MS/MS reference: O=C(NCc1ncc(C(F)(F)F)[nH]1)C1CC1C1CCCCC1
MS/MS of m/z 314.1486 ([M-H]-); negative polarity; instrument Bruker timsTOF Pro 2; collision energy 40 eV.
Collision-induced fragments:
166.124 <1.00>; 314.150 <0.22>; 135.017 <0.15>; 165.028 <0.10>; 164.044 <0.03>
